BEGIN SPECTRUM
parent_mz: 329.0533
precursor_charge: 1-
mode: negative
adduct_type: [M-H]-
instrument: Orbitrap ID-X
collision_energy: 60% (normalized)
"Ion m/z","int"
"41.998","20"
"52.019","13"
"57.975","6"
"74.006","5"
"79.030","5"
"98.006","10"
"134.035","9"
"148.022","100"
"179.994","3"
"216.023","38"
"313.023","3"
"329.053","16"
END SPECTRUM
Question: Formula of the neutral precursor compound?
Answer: C15H14N4OS2
Question: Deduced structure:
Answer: Cc1nc2ccc(C(=O)Nc3c4c(nn3C)CSC4)cc2s1
